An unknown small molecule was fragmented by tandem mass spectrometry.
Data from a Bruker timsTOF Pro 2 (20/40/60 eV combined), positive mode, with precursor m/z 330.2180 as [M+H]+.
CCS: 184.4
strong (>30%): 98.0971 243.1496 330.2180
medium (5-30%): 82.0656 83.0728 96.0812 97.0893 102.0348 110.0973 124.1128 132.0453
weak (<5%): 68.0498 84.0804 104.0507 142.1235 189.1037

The [M+H]+ assignment implies a neutral mass of 330.2180 - 1.0073 = 329.2107 Da.
Neutral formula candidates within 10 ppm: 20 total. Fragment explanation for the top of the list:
C19H27N3O2 +1.2 ppm, 98%
C14H27F4N3O +5.2 ppm, 72%
C12H24FN9O +5.9 ppm, 91%
C15H23N9 +9.4 ppm, 93%
m/z 132.0453 fits C19H27N3O2 (as C8H6NO+) and rules out C15H23N9.
With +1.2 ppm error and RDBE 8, C19H27N3O2 fits the fragments better than the alternatives.
Main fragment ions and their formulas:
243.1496 C15H19N2O+, loss of morpholine (C4H9NO)
98.0971 C6H12N+, loss of C13H16N2O2
97.0893 C6H11N+, loss of C13H17N2O2
83.0728 C5H9N+, loss of C14H19N2O2
82.0656 C5H8N+, loss of C14H20N2O2
Structural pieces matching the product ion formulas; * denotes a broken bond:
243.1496 *C1CCN(CCCOc2ccc(C#N)cc2)C1C
98.0971 *CN1CCC(*)C1C
97.0893 *CN1CCC(*)C1C
83.0728 *C1CCN(*)C1C
The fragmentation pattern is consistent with CC1C(N2CCOCC2)CCN1CCCOc1ccc(C#N)cc1, formula C19H27N3O2.
